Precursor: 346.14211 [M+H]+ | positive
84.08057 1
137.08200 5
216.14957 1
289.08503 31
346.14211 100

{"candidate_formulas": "C12H25FNO7P (-1.3 ppm), C17H20ClN5O (-2.3 ppm), C11H25Cl2N5O3 (+4.0 ppm), C10H25ClN5O4P (+4.5 ppm); 34 CHNOPSFCl formulas within 5 ppm", "formula": "C17H20ClN5O", "precursor_ion": "C17H21ClN5O+", "groups": "amide; tertiary amine; benzene ring; piperazine; pyrimidine; aryl chloride", "smiles": "CN1CCN(c2cc(NC(=O)Cc3ccc(Cl)cc3)ncn2)CC1", "instrument": "Orbitrap ID-X", "collision_energy": "NCE 20%"}
